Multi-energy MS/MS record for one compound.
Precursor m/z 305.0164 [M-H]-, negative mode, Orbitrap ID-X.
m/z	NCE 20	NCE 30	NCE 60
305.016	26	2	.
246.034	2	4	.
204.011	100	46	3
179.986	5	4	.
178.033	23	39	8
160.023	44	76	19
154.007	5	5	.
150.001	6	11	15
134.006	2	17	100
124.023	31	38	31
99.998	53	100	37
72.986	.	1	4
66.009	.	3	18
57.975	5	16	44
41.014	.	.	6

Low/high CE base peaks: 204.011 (C10H6NO2S-) / 134.006 (C7H4NS-).
Peak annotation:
204.011 C10H6NO2S-, 178.033 C9H8NOS-, 160.023 C9H6NS-, 150.001 C7H4NOS-, 134.006 C7H4NS-, 124.023 C6H6NS-, 99.998 C2H2N3S-, 57.975 CNS-
Elemental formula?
C12H10N4O2S2
Translate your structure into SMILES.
O=C(CC1Sc2ccccc2NC1=O)Nc1nncs1
